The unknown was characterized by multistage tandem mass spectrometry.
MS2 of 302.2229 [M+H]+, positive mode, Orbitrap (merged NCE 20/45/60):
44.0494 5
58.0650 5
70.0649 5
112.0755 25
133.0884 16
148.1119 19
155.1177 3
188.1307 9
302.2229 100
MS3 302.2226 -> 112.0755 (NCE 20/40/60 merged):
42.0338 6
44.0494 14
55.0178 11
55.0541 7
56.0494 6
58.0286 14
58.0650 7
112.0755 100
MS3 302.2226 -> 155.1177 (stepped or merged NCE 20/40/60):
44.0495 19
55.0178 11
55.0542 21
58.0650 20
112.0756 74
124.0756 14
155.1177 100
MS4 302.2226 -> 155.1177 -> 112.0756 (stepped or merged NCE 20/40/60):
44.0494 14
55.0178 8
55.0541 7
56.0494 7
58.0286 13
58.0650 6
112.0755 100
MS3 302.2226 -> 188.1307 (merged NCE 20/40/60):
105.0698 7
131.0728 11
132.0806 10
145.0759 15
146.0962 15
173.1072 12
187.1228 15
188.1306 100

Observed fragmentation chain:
C18H28N3O+ -(C12H18N2)-> C6H10NO+
C18H28N3O+ -(C10H13N)-> C8H15N2O+ -(C2H5N)-> C6H10NO+
C18H28N3O+ -(C6H12NO)-> C12H16N2+
formula: C18H27N3O
smiles: Cc1cccc(N2CCN(CC3CC(=O)N(C)C3)CC2)c1C
name: 4-{[4-(2,3-dimethylphenyl)piperazin-1-yl]methyl}-1-methylpyrrolidin-2-one
